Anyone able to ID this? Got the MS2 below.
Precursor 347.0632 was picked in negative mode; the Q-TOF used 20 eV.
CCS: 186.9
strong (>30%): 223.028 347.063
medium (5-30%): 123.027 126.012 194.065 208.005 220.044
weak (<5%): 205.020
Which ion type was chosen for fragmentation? [M-H]-
Proposed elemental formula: C17H17ClN2O2S
Which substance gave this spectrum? N-(3-chlorophenyl)-2-(1-{4H,5H,6H-cyclopenta[b]thiophen-2-yl}-N-methylformamido)acetamide
Deduced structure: C(=O)(CN(C)C(=O)c1cc2c(s1)CCC2)Nc1cccc(Cl)c1
